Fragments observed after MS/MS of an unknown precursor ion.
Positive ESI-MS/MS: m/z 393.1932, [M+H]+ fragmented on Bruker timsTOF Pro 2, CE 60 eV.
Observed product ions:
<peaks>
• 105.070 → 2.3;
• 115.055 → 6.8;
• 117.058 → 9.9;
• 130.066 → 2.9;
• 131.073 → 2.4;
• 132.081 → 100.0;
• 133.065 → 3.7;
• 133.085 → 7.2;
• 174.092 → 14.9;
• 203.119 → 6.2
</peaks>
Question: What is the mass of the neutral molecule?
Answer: 392.1848
Question: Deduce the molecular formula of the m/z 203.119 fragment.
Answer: C12H15N2O+
Question: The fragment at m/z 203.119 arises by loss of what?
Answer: C10H10N2O2
Question: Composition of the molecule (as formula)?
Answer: C22H24N4O3
Question: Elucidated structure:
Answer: CCOc1ccc(-c2noc(CN3CCc4c(cccc4NC(C)=O)C3)n2)cc1
Question: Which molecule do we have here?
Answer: N-(2-{[3-(4-ethoxyphenyl)-1,2,4-oxadiazol-5-yl]methyl}-1,2,3,4-tetrahydroisoquinolin-5-yl)acetamide
